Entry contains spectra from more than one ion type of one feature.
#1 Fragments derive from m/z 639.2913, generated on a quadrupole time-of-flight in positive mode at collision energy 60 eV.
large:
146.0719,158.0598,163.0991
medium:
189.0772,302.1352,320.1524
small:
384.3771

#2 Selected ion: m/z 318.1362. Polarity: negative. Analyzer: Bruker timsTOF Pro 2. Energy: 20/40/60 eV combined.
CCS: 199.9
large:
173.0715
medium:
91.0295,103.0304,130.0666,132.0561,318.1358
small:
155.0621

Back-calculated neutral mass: 319.1420 from 639.2913 as [2M+H]+, 319.1435 from 318.1362 as [M-H]-.
- Elemental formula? C18H17N5O
- Top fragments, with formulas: from the [M-H]- precursor, 173.0715 C10H9N2O-; 132.0561 C7H6N3-; 130.0666 C9H8N-; 103.0304 C6H3N2-
- Report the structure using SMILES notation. Cc1ccc2cc(C(=O)NCCc3nnc4ccccn34)[nH]c2c1
